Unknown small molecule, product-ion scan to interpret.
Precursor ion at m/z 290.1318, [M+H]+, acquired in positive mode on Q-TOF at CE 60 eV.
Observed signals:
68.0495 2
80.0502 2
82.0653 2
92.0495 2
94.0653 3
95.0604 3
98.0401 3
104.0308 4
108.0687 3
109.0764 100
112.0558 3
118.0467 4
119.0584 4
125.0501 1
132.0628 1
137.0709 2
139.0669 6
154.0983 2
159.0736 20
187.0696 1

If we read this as [M+H]+, the neutral should be 290.1318 - 1.0073 = 289.1245 Da.
Taking C12H17F2N3O3 from the 26 candidates at 10 ppm (+2.5 ppm error, RDBE 5).
Sub-formulas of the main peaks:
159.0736 C7H9F2N2+, loss of C5H9NO3
139.0669 C7H8FN2+, loss of C5H10FNO3
119.0584 C7H7N2+, loss of C5H11F2NO3
112.0558 C6H7FN+, loss of C6H11FN2O3
109.0764 C6H9N2+, loss of C6H9F2NO3
94.0653 C6H8N+, loss of C6H10F2N2O3
Annotation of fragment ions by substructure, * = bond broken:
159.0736 *Cc1c(C)nn(C(F)F)c1C
109.0764 *Cc1c(C)nn(*)c1C
Identified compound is 2-{2-[1-(difluoromethyl)-3,5-dimethyl-1H-pyrazol-4-yl]acetamido}-2-methylpropanoic acid; C12H17F2N3O3; Cc1nn(C(F)F)c(C)c1CC(=O)NC(C)(C)C(=O)O
